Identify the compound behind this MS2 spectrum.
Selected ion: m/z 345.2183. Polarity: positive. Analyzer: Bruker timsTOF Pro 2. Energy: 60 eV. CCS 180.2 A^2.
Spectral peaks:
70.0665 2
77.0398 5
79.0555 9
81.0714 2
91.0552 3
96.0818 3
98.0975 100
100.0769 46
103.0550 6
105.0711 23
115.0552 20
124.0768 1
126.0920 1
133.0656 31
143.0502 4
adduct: [M+H]+
neutral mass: 344.2100
formula: C20H28N2O3
groups: amide; alcohol; tertiary amine; benzene ring; piperidine; morpholine
smiles: O=C(N1CCC(CN2CCOCC2)CC1)C1(O)Cc2ccccc2C1
